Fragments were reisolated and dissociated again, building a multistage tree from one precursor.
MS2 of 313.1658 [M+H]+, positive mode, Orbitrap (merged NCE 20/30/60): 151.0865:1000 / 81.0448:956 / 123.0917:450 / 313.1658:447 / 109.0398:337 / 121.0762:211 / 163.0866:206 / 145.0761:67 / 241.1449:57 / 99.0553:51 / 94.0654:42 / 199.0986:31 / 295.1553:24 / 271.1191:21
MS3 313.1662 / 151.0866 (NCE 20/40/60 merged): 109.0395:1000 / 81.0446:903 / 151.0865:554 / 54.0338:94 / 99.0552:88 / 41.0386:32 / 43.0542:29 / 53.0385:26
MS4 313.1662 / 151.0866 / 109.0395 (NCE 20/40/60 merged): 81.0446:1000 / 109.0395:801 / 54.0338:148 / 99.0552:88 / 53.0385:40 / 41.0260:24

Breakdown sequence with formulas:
C17H21N4O2+, minus C9H10N2O gives C8H11N2O+, minus C3H6 gives C5H5N2O+
- What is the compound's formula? C17H20N4O2
- Annotated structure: CC(C)n1ccc(CC(=O)N2CCC(=O)Nc3ccccc32)n1
